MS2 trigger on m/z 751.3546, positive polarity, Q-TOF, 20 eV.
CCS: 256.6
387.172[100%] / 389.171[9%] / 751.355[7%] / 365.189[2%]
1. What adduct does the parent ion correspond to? [2M+Na]+
2. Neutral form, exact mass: 364.1821
3. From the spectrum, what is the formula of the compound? C19H28N2O3S
